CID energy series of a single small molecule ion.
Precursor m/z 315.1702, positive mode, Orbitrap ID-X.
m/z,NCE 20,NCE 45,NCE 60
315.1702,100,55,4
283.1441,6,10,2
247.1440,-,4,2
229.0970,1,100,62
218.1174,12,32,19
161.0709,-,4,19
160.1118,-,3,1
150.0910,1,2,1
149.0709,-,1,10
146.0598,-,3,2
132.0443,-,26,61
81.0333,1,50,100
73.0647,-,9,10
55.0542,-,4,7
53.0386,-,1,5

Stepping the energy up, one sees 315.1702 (C18H23N2O3+) lose its lead to 81.0333 (C5H5O+).
Question: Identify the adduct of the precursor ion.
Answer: [M+H]+
Question: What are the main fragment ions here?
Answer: 283.1441 C17H19N2O2+, 229.0970 C13H13N2O2+, 218.1174 C13H16NO2+, 161.0709 C9H9N2O+, 132.0443 C8H6NO+, 81.0333 C5H5O+
Question: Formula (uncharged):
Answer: C18H22N2O3
Question: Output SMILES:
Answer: COC1CCN(c2ccc(C(=O)NCc3ccco3)cc2)CC1
